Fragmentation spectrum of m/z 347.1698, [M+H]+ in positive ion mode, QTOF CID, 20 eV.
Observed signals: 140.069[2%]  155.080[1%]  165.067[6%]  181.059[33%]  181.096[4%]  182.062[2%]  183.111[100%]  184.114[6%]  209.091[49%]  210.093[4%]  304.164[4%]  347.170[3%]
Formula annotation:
C15H21F3N4O2
Functional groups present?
tertiary amine, urea, trifluoromethyl
Name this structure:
N-(5-cyclopropyl-3-methyl-1,2-oxazol-4-yl)-4-(2,2,2-trifluoroethyl)-1,4-diazepane-1-carboxamide
Which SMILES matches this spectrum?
Cc1noc(C2CC2)c1NC(=O)N1CCCN(CC(F)(F)F)CC1
